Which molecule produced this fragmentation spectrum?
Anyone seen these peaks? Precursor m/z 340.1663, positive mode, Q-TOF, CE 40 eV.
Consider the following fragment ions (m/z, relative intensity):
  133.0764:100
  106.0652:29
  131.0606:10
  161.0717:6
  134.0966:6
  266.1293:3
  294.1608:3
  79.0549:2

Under [M+H]+, neutral M equals 340.1663 - 1.0073 = 339.1590 Da.
Against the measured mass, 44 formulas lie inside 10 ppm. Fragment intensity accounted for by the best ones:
C19H21N3O3 +2.2 ppm, 100%
C17H26NO4P -2.7 ppm, 100%
C17H18FN7 -5.2 ppm, 100%
C13H22N7O2P +5.2 ppm, 100%
C12H18FN9O2 +6.7 ppm, 100%
Equally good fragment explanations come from C19H21N3O3 and C17H18FN7. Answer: C19H21N3O3, with +2.2 ppm error and RDBE 11.
Fragments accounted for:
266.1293 C16H16N3O+, loss of C3H6O2
161.0717 C9H9N2O+, loss of C10H13NO2
134.0966 C9H12N+, loss of C10H10N2O3
133.0764 C8H9N2+, loss of C11H13NO3
131.0606 C8H7N2+, loss of C11H15NO3
106.0652 C7H8N+, loss of C12H14N2O3
Substructures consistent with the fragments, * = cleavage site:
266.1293 *Cc1ccc(NC(=O)C2CCc3ncncc3C2)cc1
161.0717 *C(=O)C1CCc2ncncc2C1
134.0966 *Nc1ccc(CC(*)C)cc1
133.0764 *C1CCc2ncncc2C1
Our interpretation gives 2-methyl-3-[4-(5,6,7,8-tetrahydroquinazoline-6-amido)phenyl]propanoic acid (C19H21N3O3): CC(Cc1ccc(NC(=O)C2CCc3ncncc3C2)cc1)C(=O)O
